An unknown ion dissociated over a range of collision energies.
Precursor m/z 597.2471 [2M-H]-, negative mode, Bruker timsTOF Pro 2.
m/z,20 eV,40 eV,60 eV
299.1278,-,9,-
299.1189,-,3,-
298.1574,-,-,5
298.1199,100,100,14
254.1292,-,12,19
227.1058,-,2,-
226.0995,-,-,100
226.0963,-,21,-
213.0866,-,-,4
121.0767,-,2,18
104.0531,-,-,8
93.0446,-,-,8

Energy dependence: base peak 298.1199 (C16H16N3O3-) at low CE -> 226.0995 (C13H12N3O-) at high CE.
1. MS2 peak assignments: 298.1199 C16H16N3O3-; 254.1292 C15H16N3O-; 226.0995 C13H12N3O-; 121.0767 C7H9N2-
2. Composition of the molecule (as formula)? C16H17N3O3
3. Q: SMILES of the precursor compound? O=C(O)c1cccc(CNC(=O)c2cnc3n2CCCC3)c1
